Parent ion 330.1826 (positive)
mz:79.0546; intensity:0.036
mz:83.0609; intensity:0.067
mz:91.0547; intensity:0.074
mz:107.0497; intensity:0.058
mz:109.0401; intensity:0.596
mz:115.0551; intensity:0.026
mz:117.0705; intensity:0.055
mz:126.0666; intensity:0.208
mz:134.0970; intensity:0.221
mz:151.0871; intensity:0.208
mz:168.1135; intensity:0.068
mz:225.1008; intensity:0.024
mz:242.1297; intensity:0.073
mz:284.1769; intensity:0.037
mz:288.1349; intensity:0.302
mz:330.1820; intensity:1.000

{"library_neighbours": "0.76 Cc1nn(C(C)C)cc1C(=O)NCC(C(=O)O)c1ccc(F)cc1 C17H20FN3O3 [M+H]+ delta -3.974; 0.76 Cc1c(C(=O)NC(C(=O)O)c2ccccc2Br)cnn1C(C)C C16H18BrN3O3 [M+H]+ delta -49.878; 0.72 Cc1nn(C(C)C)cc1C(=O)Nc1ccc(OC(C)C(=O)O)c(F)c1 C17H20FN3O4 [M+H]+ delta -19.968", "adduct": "[M+H]+", "formula": "C18H23N3O3", "fragments": "288.1349 C15H18N3O3+, 151.0871 C8H11N2O+, 134.0970 C9H12N+, 126.0666 C5H8N3O+, 109.0401 C5H5N2O+", "rdbe": "9", "groups": "carboxylic acid, amide, benzene ring, pyrazole", "smiles": "CCC(NC(=O)c1cnn(C(C)C)c1C)(C(=O)O)c1ccccc1", "name": "2-{[5-methyl-1-(propan-2-yl)-1H-pyrazol-4-yl]formamido}-2-phenylbutanoic acid", "instrument": "Bruker timsTOF Pro 2", "collision_energy": "stepped 20/40/60 eV", "ccs": "184.5"}
